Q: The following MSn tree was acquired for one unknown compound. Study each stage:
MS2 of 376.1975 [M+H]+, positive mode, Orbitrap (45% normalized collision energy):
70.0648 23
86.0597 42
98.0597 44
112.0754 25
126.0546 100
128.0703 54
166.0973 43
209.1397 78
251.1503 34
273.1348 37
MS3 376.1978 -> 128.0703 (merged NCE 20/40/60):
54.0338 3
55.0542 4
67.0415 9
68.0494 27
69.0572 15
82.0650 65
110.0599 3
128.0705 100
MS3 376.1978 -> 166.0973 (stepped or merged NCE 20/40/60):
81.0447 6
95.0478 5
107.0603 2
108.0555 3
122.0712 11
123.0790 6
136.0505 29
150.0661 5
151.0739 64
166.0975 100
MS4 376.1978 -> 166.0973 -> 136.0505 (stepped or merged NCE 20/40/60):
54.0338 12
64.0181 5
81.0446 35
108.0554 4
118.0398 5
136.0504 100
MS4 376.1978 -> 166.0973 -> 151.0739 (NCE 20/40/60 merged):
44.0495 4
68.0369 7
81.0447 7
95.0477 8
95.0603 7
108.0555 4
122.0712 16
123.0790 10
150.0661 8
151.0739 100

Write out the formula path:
C18H26N5O4+ -(C12H16N4O2)-> C6H10NO2+
C18H26N5O4+ -(C10H14N2O3)-> C8H12N3O+ -(C2H6)-> C6H6N3O+
C18H26N5O4+ -(C10H14N2O3)-> C8H12N3O+ -(CH3)-> C7H9N3O+
From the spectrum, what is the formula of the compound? C18H25N5O4
Write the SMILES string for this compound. O=C(Nc1ccc(OC)nc1N1CCN(C(C)=O)CC1)C1CCNC(=O)C1
Library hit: N-[2-(4-acetylpiperazin-1-yl)-6-methoxypyridin-3-yl]-2-oxopiperidine-4-carboxamide
